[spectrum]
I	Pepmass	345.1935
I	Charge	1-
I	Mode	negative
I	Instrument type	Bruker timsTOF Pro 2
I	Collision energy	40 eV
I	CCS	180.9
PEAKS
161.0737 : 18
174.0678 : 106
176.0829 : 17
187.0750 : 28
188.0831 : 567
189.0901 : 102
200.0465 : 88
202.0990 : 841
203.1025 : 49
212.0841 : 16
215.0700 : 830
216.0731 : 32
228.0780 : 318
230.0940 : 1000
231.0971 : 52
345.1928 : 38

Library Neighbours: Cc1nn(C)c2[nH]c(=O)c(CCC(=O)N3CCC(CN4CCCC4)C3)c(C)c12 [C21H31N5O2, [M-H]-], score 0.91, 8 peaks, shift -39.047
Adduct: [M-H]-
Formula: C18H26N4O3
Precursor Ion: C18H25N4O3-
Name: 5-[3-(2,6-dimethylmorpholin-4-yl)-3-oxopropyl]-1,3,4-trimethyl-1H,6H,7H-pyrazolo[3,4-b]pyridin-6-one
Smiles: Cc1nn(C)c2[nH]c(=O)c(CCC(=O)N3CC(C)OC(C)C3)c(C)c12
